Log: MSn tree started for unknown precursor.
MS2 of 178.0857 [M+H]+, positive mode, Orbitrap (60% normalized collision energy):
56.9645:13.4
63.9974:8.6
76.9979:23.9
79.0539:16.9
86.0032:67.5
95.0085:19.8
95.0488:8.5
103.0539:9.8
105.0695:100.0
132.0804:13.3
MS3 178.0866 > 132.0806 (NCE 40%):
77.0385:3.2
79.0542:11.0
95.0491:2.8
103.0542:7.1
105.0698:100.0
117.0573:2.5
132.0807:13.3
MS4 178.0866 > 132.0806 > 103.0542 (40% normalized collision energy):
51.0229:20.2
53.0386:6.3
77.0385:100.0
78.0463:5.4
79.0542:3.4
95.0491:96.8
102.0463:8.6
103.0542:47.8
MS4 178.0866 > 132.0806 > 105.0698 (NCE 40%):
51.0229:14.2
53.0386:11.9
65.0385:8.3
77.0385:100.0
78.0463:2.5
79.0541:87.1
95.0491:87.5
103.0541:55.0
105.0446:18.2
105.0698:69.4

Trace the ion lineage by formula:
C10H12NO2+ -(CH2O2)-> C9H10N+ -(CH3N)-> C8H7+
C10H12NO2+ -(CH2O2)-> C9H10N+ -(CHN)-> C8H9+
{"formula": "C10H11NO2", "smiles": "O=C(O)CN1Cc2ccccc2C1"}
